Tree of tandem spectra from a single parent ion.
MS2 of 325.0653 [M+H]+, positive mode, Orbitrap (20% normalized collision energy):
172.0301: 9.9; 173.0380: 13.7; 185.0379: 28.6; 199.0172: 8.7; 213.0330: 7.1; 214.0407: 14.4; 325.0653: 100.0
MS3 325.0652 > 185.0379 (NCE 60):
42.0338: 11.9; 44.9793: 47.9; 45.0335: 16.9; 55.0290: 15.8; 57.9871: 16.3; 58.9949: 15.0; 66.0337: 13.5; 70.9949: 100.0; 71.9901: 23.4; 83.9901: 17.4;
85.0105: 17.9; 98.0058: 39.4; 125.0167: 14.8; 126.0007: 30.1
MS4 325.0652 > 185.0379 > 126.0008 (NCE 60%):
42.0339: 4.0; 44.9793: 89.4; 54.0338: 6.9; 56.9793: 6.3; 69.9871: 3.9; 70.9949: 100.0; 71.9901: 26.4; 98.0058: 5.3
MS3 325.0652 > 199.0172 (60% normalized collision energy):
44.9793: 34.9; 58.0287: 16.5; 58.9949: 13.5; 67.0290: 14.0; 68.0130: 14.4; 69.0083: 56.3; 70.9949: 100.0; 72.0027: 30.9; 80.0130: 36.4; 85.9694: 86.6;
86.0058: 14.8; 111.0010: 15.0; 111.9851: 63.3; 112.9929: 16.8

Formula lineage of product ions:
C14H14FN2O4S+ -(C7H5FO2)-> C7H9N2O2S+ -(C2H5NO)-> C5H4NOS+
C14H14FN2O4S+ -(C7H7FO)-> C7H7N2O3S+
Q: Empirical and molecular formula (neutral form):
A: C14H13FN2O4S
Q: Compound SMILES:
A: COC(=O)c1sc(NC(=O)COc2ccccc2F)nc1C
Q: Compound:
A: methyl 2-{[(2-fluorophenoxy)acetyl]amino}-4-methyl-1,3-thiazole-5-carboxylate
